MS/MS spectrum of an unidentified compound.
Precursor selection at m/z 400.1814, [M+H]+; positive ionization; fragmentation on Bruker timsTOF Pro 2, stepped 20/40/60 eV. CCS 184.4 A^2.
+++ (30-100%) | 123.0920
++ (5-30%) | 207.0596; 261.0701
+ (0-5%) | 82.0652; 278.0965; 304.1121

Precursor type [M+H]+; M(neutral) = 400.1814 - 1.0073 = 399.1741 Da.
Elemental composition C20H25N5O2S (+3.1 ppm, RDBE 11), picked from 94 formulas within 10 ppm.
Top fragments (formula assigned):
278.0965 C13H16N3O2S+, loss of C7H10N2
261.0701 C13H13N2O2S+, loss of C7H13N3
207.0596 C10H11N2OS+, loss of C10H15N3O
123.0920 C7H11N2+, loss of C13H15N3O2S
Formula C20H25N5O2S - structure c12c3c(sc1ncn(CCC(=O)NC(C)c1cn(C)nc1C)c2=O)CCCC3.
Record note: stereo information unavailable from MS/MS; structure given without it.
